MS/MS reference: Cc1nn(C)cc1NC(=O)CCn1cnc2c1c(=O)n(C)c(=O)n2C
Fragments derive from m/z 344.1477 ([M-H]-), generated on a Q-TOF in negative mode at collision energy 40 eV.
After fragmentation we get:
30-100%: 179.0574 [C7H7N4O2-]. 5-30%: 122.0360 [C5H4N3O-] 164.0341.
